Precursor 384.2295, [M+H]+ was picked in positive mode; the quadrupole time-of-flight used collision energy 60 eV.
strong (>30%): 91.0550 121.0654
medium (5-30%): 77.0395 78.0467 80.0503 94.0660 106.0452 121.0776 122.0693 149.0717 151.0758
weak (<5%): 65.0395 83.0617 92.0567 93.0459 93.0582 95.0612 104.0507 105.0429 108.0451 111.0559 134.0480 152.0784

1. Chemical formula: C22H29N3O3
2. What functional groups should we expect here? amide; methoxy; benzene ring; pyrazole
3. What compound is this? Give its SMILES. C1CCC1CN(Cc1ccc(OC)cc1OC)C(=O)C1CC1c1cnn(C)c1
